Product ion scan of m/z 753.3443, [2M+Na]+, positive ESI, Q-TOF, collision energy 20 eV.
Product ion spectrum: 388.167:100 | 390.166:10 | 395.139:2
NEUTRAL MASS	365.1773
FORMULA	C18H27N3O3S
